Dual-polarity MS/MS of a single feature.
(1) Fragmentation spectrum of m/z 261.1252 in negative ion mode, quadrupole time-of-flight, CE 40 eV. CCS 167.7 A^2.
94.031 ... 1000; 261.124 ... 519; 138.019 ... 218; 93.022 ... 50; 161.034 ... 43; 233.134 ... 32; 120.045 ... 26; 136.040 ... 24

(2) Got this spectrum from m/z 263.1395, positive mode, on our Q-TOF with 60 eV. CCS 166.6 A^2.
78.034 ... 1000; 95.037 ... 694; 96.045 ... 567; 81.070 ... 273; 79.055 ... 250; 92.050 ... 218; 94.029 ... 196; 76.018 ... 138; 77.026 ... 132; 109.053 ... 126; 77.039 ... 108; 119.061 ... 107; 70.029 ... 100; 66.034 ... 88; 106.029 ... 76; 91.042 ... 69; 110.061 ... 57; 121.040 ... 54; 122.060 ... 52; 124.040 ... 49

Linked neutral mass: 262.1325 from 261.1252 as [M-H]-, 262.1322 from 263.1395 as [M+H]+
Question: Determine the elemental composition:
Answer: C14H18N2O3
Question: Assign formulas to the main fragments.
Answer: from the [M-H]- precursor, 161.034 C8H5N2O2-; 94.031 C5H4NO-; 93.022 C5H3NO-
Question: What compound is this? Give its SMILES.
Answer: O=C(c1cc[nH]c(=O)c1)N1CCOC2CCCCC21
